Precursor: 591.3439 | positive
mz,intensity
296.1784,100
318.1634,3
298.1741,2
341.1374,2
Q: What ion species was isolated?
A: [2M+H]+
Q: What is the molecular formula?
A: C18H21N3O
Q: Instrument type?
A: Bruker timsTOF Pro 2
Q: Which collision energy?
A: 20 eV
Q: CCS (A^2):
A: 251.4
